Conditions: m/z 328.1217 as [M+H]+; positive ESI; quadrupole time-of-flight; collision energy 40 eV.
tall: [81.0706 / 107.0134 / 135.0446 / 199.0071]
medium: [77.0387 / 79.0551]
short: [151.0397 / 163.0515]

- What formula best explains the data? C15H21NO5S
- Top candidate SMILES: COC1CCC(NS(=O)(=O)c2cccc3c2OCCO3)CC1
